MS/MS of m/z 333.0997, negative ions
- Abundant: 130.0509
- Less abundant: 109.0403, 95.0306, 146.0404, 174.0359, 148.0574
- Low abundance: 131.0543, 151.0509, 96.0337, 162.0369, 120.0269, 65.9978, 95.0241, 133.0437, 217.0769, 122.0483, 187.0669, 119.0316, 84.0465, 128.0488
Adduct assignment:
[M-H]-
Possible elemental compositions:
C15H15FN4O4 (-2.3 ppm), C10H24ClN2O6P (+2.8 ppm), C8H21ClFN6O3P (-4.7 ppm), C12H19ClN4O5 (+7.7 ppm), C15H18N4O3S (-8.9 ppm); 81 CHNOPSFCl formulas within 10 ppm
Candidate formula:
C15H15FN4O4
Can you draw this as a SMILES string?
O=C(O)C1CN(C(=O)c2cn(Cc3cccc(F)c3)nn2)CCO1
Which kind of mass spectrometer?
Bruker timsTOF Pro 2
Which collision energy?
40 eV
CCS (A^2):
175.1
